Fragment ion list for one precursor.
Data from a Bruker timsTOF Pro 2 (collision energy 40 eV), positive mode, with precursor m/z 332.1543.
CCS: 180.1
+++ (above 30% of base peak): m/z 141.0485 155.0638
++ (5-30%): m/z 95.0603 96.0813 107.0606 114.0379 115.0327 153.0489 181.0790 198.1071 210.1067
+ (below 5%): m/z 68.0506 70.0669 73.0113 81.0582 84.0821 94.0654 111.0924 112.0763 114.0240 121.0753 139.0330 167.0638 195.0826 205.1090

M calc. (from [M+H]+): 332.1543 - 1.0073 = 331.1470 Da
Elemental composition C16H21N5OS (+1.0 ppm, RDBE 9), picked from 43 formulas within 10 ppm.
Consistent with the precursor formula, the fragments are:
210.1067 C10H16N3S+, loss of C6H6N2O
198.1071 C9H16N3S+, loss of C7H6N2O
181.0790 C9H13N2S+, loss of C7H9N3O
155.0638 C7H11N2S+, loss of C9H11N3O
153.0489 C7H9N2S+, loss of C9H13N3O
141.0485 C6H9N2S+, loss of C10H13N3O
115.0327 C4H7N2S+, loss of C12H15N3O
107.0606 C6H7N2+, loss of C10H15N3OS
96.0813 C6H10N+, loss of C10H12N4OS
For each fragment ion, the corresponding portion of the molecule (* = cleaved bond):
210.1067 *CN1CCN(c2nc(C)cs2)C(C)C1
198.1071 *N1CCN(c2nc(C)cs2)C(C)C1
181.0790 *CCN(c1nc(C)cs1)C(C)C*
115.0327 *N(*)c1nc(C)cs1
Record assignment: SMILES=Cc1csc(N2CCN(CC(=O)Nc3cccnc3)CC2C)n1; formula=C16H21N5OS
